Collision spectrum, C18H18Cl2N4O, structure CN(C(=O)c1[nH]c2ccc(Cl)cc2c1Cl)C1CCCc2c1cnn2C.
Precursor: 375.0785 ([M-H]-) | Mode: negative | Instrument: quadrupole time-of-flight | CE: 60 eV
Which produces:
MZ <- c(139.0312, 147.9960, 149.0035, 168.0336, 175.0065, 182.9650, 183.9727, 204.0084, 208.9679)
rel_int <- c(3, 36, 20, 4, 14, 31, 100, 2, 2)
